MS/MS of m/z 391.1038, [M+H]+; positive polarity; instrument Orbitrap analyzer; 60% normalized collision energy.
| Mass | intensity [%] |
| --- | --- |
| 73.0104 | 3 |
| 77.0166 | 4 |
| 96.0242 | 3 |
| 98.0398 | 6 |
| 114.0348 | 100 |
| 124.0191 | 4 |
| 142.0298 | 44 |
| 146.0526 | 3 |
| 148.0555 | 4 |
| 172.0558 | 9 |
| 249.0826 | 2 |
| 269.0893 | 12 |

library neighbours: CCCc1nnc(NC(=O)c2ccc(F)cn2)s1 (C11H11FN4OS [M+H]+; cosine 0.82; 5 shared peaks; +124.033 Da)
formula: C18H16F2N4O2S
smiles: c1cc(F)c(C23COCC2CSC(N)=N3)cc1NC(=O)c1ccc(F)cn1
